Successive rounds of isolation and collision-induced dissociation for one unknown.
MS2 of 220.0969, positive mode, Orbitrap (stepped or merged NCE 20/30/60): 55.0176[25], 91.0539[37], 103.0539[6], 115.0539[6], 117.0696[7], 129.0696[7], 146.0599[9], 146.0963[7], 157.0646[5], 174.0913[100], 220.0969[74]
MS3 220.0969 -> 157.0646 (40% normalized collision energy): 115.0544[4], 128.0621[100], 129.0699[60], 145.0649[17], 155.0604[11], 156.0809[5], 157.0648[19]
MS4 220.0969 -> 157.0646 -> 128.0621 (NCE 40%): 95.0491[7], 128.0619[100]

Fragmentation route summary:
C12H14NO3+ -(CH5NO2)-> C11H9O+ -(CHO)-> C10H8+
ADDUCT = [M+H]+
FORMULA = C12H13NO3
SMILES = O=C1CCC(C(=O)O)(c2ccccc2)CN1
